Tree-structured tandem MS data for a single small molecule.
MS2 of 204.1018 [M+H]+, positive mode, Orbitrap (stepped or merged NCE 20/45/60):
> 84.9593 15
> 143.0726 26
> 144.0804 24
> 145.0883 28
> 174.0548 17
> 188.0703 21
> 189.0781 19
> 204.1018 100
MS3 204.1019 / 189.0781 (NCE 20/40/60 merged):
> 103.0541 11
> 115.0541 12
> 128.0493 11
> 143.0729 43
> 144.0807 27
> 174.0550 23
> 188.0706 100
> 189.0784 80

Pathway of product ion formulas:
C12H14NO2+, minus CH3 gives C11H11NO2+
Molecular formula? C12H13NO2. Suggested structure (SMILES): C(=O)(O)Cc1c[nH]c2c(CC)cccc12.
